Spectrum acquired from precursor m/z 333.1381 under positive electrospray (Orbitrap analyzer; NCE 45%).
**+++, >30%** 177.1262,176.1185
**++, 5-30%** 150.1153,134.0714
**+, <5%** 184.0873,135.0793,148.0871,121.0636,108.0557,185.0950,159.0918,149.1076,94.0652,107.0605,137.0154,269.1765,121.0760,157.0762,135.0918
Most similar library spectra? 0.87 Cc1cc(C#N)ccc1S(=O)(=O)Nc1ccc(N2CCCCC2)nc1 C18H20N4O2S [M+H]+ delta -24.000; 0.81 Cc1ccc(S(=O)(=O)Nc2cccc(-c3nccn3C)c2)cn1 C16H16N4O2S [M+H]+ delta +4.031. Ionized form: [M+H]+. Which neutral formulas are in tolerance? C10H19F3N4O5 (+0.2 ppm), C16H20N4O2S (+0.4 ppm), C11H21ClN8S (+3.0 ppm), C9H23ClFN6O2P (+4.7 ppm); 30 CHNOPSFCl formulas within 5 ppm. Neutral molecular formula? C16H20N4O2S. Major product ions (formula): 176.1185 C10H14N3+, 150.1153 C9H14N2+, 135.0793 C7H9N3+, 134.0714 C7H8N3+. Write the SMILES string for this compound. Cc1ccc(S(=O)(=O)Nc2ccc(N3CCCCC3)nc2)cn1.
